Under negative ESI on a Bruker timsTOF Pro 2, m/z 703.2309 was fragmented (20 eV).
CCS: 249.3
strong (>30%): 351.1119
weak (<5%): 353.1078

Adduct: [2M-H]-. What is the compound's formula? C17H21ClN2O4. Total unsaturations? 8.
